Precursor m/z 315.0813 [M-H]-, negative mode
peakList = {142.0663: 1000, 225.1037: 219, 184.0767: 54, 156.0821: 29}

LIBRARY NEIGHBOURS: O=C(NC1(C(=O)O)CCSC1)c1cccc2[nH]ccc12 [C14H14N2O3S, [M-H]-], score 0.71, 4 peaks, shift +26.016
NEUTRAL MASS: 316.0882
FORMULA: C16H16N2O3S
FRAGMENTS: 225.1037 C14H13N2O-, 142.0663 C10H8N-
SMILES: Cc1cc(C(=O)NC2(C(=O)O)CCSC2)c2ccccc2n1
INSTRUMENT: Bruker timsTOF Pro 2
COLLISION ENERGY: 40 eV
CCS: 178.6
